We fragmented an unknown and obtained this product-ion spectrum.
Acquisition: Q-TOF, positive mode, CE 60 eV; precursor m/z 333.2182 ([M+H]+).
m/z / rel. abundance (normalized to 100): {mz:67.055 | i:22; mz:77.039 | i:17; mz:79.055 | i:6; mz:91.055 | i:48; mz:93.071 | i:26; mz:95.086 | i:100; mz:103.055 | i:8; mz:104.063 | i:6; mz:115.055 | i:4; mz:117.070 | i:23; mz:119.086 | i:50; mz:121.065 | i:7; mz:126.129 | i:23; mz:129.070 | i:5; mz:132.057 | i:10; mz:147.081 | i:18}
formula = C19H28N2O3
smiles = Cc1cccc2c1OCC(NC(=O)N(C)CC1CCCCC1O)C2
